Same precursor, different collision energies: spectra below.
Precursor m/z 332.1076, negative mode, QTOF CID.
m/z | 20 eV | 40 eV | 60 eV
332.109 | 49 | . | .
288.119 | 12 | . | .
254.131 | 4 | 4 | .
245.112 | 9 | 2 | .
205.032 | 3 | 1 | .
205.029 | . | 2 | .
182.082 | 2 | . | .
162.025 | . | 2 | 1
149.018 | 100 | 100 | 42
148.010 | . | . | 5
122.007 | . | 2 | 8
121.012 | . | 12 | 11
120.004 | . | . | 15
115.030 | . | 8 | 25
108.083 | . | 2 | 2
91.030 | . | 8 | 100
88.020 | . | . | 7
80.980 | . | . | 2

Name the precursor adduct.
[M-H]-
Identify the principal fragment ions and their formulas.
288.119 C15H18N3OS-; 149.018 C7H5N2S-
Which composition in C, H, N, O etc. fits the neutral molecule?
C16H19N3O3S
Tentative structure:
O=C(NC(C(=O)O)C1CCCCC1)c1ccc(-c2cc[nH]n2)s1
